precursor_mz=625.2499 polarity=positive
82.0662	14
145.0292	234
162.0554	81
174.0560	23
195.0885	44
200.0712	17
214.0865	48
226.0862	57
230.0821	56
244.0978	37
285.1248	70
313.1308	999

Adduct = [2M+H]+
Neutral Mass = 312.1222
Formula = C16H16N4O3
Fragments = 313.1308 C16H17N4O3+, 244.0978 C14H14NO3+, 230.0821 C13H12NO3+, 226.0862 C14H12NO2+, 214.0865 C13H12NO2+, 195.0885 C8H11N4O2+, 162.0554 C9H8NO2+, 145.0292 C9H5O2+
Smiles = O=C(c1cc2ccccc2o1)N1CCC(O)(Cn2ccnn2)C1
Name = 1-(1-benzofuran-2-carbonyl)-3-[(1H-1,2,3-triazol-1-yl)methyl]pyrrolidin-3-ol
Instrument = Bruker timsTOF Pro 2
Collision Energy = 40 eV
Ccs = 227.0
